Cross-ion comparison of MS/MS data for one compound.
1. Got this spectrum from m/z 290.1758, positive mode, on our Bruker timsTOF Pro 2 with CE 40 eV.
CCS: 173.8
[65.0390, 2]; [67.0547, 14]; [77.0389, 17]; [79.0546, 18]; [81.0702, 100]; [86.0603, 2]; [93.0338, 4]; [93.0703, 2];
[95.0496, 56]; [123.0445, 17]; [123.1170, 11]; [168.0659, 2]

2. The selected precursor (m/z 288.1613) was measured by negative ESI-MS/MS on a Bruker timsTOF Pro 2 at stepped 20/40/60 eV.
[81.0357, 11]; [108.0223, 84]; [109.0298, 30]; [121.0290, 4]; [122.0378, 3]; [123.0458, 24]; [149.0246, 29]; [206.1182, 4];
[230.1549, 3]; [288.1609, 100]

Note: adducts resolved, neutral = 289.1685 from 290.1758 as [M+H]+, 289.1686 from 288.1613 as [M-H]-.
formula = C17H23NO3
fragments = from the [M+H]+ precursor, 123.0445 C7H7O2+; 95.0496 C6H7O+; 81.0702 C6H9+; 79.0546 C6H7+; 77.0389 C6H5+
smiles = CC(NC(=O)COc1ccccc1O)C1CC2CCC1C2
